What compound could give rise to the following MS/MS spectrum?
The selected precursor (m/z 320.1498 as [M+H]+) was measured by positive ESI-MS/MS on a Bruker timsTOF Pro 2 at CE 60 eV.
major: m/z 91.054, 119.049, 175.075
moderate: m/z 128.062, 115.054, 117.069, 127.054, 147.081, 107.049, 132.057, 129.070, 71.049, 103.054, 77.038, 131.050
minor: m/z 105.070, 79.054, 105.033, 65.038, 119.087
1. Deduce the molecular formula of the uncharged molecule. C17H21NO5
2. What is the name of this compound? 2-{4-[3-(oxolan-3-yl)benzoyl]morpholin-3-yl}acetic acid
3. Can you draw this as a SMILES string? O=C(O)CC1COCCN1C(=O)c1cccc(C2CCOC2)c1
